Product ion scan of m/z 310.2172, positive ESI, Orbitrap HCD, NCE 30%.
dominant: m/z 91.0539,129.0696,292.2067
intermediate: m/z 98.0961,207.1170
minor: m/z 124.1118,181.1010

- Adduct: [M+H]+
- Neutral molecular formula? C21H27NO
- Assign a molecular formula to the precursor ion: C21H28NO+
- Major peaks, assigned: 292.2067 C21H26N+; 129.0696 C10H9+; 91.0539 C7H7+
- Which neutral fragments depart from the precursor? H2O (water) to 292.2067
- Ontology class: Benzenoids > Benzene and substituted derivatives > Diphenylmethanes
- Give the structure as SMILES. c1cccc(C(O)(CCCN2CCCCC2)c2ccccc2)c1
- Known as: Diphenidol
